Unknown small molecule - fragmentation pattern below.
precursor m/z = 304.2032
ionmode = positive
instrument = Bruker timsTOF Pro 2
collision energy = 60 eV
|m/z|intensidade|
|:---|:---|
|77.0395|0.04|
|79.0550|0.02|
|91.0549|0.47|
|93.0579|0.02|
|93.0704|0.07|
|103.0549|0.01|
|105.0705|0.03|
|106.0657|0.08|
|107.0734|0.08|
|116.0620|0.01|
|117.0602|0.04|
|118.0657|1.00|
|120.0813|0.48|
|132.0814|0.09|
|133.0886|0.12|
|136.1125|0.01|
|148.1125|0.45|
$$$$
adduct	[M+H]+
formula	C17H25N3O2
smiles	CCN(C)c1ccccc1CNC(=O)NC1CC2CCC1O2
